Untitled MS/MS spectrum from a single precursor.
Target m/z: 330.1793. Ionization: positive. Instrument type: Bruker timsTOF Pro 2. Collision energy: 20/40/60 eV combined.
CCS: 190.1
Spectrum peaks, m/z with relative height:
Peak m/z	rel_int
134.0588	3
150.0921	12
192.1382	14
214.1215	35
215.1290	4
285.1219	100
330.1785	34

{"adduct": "[M+Na]+", "formula": "C16H25N3O3", "smiles": "CCCOc1cc(C)ccc1NC(C)C(=O)NC(=O)NCC"}
